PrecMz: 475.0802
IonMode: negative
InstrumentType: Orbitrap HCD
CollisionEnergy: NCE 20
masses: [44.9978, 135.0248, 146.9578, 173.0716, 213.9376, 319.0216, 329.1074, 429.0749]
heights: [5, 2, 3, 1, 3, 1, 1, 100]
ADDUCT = [M+HCOO]-
FORMULA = C21H19FN2O3S2
GROUPS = amide, aniline nitrogen, sulfonamide, benzene ring, thiophene, aryl fluoride
SMILES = O=C(Cc1ccc(F)cc1)Nc1ccc2c(c1)N(S(=O)(=O)c1cccs1)CCC2
